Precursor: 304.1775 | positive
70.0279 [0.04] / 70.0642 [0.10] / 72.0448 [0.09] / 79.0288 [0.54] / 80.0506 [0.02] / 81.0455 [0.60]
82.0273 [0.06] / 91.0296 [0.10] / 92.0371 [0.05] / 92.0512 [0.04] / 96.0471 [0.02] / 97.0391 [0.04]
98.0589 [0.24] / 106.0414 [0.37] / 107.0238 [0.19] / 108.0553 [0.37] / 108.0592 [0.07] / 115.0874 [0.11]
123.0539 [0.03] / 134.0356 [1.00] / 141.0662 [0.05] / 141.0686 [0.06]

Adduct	[M+H]+
Formula	C15H21N5O2
Groups	lactam; nitrile; urea
Smiles	C(=O)(NCC1CCC(=O)N1)Nc1cc(C#N)cn1C(C)(C)C
Instrument	Bruker timsTOF Pro 2
Collision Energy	60 eV
Ccs	185.7
